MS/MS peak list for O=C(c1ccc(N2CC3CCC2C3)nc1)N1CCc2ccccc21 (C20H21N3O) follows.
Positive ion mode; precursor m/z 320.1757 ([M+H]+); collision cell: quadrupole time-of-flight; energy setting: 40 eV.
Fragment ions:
{"Mz": [77.039, 79.055, 81.070, 106.029, 118.066, 120.081, 121.040, 123.056, 135.056, 146.060, 201.103, 203.118, 223.087, 240.114, 252.114, 320.176],
 "RelativeIntensity": [5, 27, 47, 9, 5, 5, 100, 25, 43, 5, 5, 16, 7, 58, 94, 100]}
CCS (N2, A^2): 183.6
